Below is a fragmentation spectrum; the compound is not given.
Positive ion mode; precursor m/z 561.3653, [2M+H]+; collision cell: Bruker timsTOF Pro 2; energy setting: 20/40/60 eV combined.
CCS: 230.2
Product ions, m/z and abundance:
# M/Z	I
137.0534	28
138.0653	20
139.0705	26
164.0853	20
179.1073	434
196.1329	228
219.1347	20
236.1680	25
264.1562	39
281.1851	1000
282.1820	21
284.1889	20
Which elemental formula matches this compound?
C15H24N2O3
Connectivity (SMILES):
COc1ccc(CC(C)NC(=O)C(C)(C)N)cc1OC
